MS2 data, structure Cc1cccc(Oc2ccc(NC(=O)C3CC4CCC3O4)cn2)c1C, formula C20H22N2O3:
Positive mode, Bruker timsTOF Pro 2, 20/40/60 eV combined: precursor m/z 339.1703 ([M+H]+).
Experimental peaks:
77.040 5 C6H5+
79.055 6 C6H7+
103.055 3 C8H7+
105.070 9 C8H9+
215.119 7 C13H15N2O+
241.098 52 C14H13N2O2+
339.172 100 C20H23N2O3+
CCS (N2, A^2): 189.1
